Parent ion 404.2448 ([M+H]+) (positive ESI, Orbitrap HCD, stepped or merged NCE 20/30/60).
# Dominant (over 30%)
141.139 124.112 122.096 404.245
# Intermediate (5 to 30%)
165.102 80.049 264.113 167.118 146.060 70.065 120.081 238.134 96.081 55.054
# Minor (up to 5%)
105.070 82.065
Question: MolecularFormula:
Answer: C24H29N5O
Question: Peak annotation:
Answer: 165.102 C9H13N2O+; 141.139 C8H17N2+; 124.112 C8H14N+; 122.096 C8H12N+; 80.049 C5H6N+
Question: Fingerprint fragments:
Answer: 70.065 = pyrrolinium (proline/pyrrolidine immonium)
Question: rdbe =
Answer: 13
Question: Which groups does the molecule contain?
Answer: tertiary amine; urea; benzene ring; piperidine; pyrrolidine; imidazole
Question: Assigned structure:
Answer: c1ccc(CNC(=O)NC2CCN3CCCC3C2)cc1Cn1cnc2ccccc21
